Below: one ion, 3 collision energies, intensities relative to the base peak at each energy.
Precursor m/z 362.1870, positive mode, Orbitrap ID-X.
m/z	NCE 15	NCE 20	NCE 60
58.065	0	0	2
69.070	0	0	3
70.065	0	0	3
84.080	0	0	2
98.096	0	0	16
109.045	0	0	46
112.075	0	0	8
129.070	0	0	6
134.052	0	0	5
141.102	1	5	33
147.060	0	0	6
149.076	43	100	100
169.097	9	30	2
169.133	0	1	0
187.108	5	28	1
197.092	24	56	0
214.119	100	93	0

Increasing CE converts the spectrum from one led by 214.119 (C9H16N3O3+) to one led by 149.076 (C10H10F+).
adduct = [M+H]+
fragments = 214.119 C9H16N3O3+; 197.092 C9H13N2O3+; 169.097 C8H13N2O2+; 149.076 C10H10F+; 141.102 C7H13N2O+; 109.045 C7H6F+; 98.096 C6H12N+
formula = C19H24FN3O3
smiles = CCC1(CC)NC(=O)N(CC(=O)NC2CCCc3ccc(F)cc32)C1=O
